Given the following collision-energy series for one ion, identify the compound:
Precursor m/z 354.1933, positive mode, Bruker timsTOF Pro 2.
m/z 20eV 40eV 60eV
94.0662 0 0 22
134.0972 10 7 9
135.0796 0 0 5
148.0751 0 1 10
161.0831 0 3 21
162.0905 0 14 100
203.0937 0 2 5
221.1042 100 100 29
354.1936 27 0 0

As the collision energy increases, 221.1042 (C10H13N4O2+) gives way to 162.0905 (C10H12NO+) as the dominant ion.
What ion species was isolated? [M+H]+. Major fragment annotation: 221.1042 C10H13N4O2+, 162.0905 C10H12NO+, 161.0831 C8H9N4+, 148.0751 C9H10NO+, 134.0972 C9H12N+, 94.0662 C6H8N+. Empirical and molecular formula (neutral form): C19H23N5O2. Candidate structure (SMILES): Cc1ccc(C(C)(C)OC(=O)CCc2c(C)nc3ncnn3c2C)cn1. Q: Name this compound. 2-(6-methylpyridin-3-yl)propan-2-yl 3-{5,7-dimethyl-[1,2,4]triazolo[1,5-a]pyrimidin-6-yl}propanoate.
